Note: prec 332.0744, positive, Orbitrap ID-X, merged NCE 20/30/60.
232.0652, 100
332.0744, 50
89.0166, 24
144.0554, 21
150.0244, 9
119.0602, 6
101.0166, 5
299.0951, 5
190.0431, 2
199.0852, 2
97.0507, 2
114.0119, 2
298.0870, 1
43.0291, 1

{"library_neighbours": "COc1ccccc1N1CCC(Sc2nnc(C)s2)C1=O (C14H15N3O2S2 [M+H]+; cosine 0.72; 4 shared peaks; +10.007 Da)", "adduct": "[M+H]+", "formula": "C13H13N7S2", "fragments": "232.0652 C10H10N5S+, 101.0166 C3H5N2S+", "groups": "aniline nitrogen, thioether, benzene ring", "smiles": "Cc1nnc(SCc2nc(N)nc(Nc3ccccc3)n2)s1"}
